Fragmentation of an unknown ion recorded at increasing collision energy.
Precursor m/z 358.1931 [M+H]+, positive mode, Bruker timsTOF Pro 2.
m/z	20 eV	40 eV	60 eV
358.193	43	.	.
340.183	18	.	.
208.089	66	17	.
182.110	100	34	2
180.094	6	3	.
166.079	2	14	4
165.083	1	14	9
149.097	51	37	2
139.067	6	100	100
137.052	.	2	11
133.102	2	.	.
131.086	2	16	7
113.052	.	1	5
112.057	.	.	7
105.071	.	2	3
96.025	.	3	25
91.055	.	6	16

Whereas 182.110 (C9H13FN3+) is the most intense fragment under gentle conditions, 139.067 (C7H8FN2+) prevails under harsh ones.
fragments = 340.183 C20H23FN3O+, 208.089 C10H11FN3O+, 182.110 C9H13FN3+, 166.079 C8H9FN3+, 165.083 C9H10FN2+, 149.097 C10H13O+, 139.067 C7H8FN2+, 137.052 C7H6FN2+
formula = C20H24FN3O2
smiles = CC(c1ccccc1)C(C)(O)C(=O)N1CCN(c2ccc(F)cn2)CC1
name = 1-[4-(5-fluoropyridin-2-yl)piperazin-1-yl]-2-hydroxy-2-methyl-3-phenylbutan-1-one
